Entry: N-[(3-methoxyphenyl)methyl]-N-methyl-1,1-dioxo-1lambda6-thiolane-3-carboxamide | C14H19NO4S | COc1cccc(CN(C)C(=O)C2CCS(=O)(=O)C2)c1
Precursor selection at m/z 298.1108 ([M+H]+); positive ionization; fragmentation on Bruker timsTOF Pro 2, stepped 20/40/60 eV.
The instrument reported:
TALL (> 30 %): [121.0650 [C8H9O+]]
MEDIUM (5–30 %): [91.0543 [C7H7+] 77.0382 [C6H5+]]
SHORT (≤ 5 %): [78.0458 [C6H6+] 298.1095 [C14H20NO4S+] 106.0418 [C7H6O+]]
